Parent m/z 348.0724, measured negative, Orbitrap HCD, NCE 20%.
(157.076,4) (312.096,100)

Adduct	[M+Cl]-
Formula	C17H13F2N3O
Neutral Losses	ClH (hydrogen chloride) to 312.096
Smiles	Cc1c(C(=O)Nc2cc(F)cc(F)c2)cnn1-c1ccccc1
Name	N-(3,5-difluorophenyl)-5-methyl-1-phenyl-1H-pyrazole-4-carboxamide
